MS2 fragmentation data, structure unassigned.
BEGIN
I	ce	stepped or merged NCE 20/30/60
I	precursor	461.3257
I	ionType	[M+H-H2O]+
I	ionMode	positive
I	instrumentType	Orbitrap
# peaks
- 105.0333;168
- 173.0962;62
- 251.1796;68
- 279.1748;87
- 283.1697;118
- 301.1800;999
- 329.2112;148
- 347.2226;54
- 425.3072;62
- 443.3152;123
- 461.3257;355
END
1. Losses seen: H2O (water) to 443.3152, H4O2 (two waters) to 425.3072
2. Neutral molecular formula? C28H46O6
3. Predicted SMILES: CC(C)C(C)CC(O)C(C)(O)C1CCC2(O)C3=CC(=O)C4CC(O)C(O)CC4(C)C3CCC12C
